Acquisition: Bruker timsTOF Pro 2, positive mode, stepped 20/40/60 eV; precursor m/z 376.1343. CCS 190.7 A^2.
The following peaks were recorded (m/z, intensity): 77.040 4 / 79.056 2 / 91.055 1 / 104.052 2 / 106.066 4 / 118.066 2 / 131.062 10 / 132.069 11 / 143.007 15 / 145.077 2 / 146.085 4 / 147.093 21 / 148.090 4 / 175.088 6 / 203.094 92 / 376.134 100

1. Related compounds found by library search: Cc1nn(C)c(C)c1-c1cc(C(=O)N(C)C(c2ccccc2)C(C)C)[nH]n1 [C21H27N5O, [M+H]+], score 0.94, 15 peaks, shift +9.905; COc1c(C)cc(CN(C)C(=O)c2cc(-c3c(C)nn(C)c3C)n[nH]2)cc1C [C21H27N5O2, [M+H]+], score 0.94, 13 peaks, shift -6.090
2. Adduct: [M+H]+
3. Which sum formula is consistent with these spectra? C18H19ClFN5O
4. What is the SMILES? Cc1nn(C)c(C)c1-c1cc(C(=O)N(C)Cc2ccc(F)cc2Cl)[nH]n1
